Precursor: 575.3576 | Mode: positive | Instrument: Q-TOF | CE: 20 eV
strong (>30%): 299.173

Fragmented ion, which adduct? [2M+Na]+. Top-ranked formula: C16H24N2O2. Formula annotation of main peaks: 299.173 C16H24N2NaO2+.
